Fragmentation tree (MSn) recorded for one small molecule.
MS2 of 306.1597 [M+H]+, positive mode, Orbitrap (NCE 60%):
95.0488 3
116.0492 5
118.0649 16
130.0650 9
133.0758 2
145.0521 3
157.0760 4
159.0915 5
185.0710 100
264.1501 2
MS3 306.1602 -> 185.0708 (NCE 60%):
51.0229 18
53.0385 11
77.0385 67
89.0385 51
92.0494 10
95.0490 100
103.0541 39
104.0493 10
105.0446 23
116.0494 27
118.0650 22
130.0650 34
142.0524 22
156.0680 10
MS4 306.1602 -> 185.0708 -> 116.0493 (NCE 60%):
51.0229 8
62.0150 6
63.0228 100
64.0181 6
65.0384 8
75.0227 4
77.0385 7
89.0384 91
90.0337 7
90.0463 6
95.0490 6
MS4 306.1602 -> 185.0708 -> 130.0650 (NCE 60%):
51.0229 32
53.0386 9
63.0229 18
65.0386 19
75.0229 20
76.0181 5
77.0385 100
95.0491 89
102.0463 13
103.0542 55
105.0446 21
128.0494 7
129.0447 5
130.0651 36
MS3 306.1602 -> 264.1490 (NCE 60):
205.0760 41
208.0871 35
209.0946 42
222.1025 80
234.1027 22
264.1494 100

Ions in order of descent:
C19H20N3O+ -(C8H11N)-> C11H9N2O+ -(C3H3NO)-> C8H6N+
C19H20N3O+ -(C8H11N)-> C11H9N2O+ -(C2HNO)-> C9H8N+
C19H20N3O+ -(C2H2O)-> C17H18N3+
1. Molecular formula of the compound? C19H19N3O
2. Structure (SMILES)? CCc1ccccc1NC(=O)c1cnn(-c2ccccc2)c1C
3. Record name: N-(2-ethylphenyl)-5-methyl-1-phenyl-1H-pyrazole-4-carboxamide
